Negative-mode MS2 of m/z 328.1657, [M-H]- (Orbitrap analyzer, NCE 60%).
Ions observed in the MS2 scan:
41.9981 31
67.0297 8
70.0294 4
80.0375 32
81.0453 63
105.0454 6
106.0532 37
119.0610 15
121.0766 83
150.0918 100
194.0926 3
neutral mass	329.1739
fragments	150.0918 C9H12NO-; 121.0766 C7H9N2-; 81.0453 C4H5N2-
diagnostic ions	41.9981 = cyanate
formula	C18H23N3O3
rdbe	9
groups	carboxylic acid, amide, pyrrolidine, imidazole
smiles	Cn1cncc1C1CN(C(=O)C2CC3C=CC2CC3)CC1C(=O)O
